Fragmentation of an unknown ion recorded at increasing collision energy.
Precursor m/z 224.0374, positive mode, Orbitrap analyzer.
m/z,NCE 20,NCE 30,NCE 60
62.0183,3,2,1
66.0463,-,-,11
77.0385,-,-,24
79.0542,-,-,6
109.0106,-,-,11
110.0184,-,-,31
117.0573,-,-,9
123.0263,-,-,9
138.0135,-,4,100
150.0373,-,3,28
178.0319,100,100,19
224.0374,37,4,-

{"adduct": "[M+H]+", "formula": "C10H9NO3S", "smiles": "c1(CC(=O)O)nc(-c2ccco2)c(C)s1"}
